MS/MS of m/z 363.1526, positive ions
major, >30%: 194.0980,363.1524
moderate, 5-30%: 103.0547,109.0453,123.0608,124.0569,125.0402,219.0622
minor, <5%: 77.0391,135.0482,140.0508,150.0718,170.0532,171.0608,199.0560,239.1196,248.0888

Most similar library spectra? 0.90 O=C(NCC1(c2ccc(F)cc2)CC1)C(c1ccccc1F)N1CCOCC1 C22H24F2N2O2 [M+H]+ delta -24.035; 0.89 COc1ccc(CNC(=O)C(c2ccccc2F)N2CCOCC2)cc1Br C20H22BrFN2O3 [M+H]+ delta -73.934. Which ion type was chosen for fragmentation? [M+H]+. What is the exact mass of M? 362.1442. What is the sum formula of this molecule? C19H20F2N2O3. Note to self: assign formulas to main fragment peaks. 194.0980 C11H13FNO+; 150.0718 C9H9FN+; 125.0402 C7H6FO+; 109.0453 C7H6F+; 77.0391 C6H5+. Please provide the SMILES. O=C(NCc1ccc(O)c(F)c1)C(c1ccccc1F)N1CCOCC1. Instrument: Bruker timsTOF Pro 2. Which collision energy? stepped 20/40/60 eV. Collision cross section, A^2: 184.4.
